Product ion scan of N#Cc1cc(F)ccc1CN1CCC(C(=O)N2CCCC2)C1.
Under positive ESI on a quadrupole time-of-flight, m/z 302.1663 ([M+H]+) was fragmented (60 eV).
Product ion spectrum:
Abundant [above 30% of base peak]: 107.030 134.041 | Low abundance [below 5%]: 126.092 175.068
Collision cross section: 171.9
